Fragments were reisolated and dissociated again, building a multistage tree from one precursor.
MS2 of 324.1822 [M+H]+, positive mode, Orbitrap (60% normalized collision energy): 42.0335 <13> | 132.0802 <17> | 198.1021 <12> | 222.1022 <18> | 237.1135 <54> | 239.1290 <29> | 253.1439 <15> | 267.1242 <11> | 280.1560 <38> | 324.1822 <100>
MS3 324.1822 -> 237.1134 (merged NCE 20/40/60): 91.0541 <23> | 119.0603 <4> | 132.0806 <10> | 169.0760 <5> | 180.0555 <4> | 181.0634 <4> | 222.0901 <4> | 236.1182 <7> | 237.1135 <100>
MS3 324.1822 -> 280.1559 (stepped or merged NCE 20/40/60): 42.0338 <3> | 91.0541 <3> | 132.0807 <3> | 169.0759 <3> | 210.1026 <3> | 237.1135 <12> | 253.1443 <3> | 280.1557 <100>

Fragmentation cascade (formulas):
C18H22N5O+ -(C4H9NO)-> C14H13N4+
C18H22N5O+ -(C2H4O)-> C16H18N5+
Top-ranked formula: C18H21N5O. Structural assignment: Cc1ccc(-n2nc3c(N4CCOCC4)nnc(C)c3c2C)cc1.
